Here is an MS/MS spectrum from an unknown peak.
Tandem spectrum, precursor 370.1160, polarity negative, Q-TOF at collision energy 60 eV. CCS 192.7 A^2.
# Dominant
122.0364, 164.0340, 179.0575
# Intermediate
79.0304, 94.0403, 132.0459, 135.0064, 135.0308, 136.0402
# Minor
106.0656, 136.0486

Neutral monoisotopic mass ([M-H]-): 370.1160 + 1.0073 = 371.1233 Da
Of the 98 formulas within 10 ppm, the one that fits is C17H17N5O5 (+0.8 ppm, RDBE 12).
Subformula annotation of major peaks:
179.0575 C7H7N4O2-, loss of C10H9NO3
164.0340 C8H6NO3-, loss of C9H10N4O2
136.0402 C7H6NO2-, loss of C10H10N4O3
135.0308 C5H3N4O-, loss of C12H13NO4
132.0459 C8H6NO-, loss of C9H10N4O4
106.0656 C7H8N-, loss of C10H8N4O5
Note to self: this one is Cc1cc(NC(=O)Cn2cnc3c2c(=O)n(C)c(=O)n3C)ccc1C(=O)O, C17H17N5O5.
